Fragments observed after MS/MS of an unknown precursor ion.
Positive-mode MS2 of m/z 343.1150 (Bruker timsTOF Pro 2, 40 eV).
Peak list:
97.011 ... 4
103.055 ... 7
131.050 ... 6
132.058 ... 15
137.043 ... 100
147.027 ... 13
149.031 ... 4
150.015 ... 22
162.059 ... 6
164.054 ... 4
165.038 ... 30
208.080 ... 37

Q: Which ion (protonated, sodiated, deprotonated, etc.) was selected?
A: [M+H]+
Q: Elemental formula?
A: C15H22N2O3S2
Q: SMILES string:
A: Cc1ccc(C2CC2C(=O)NCCN2CCS(=O)(=O)CC2)s1
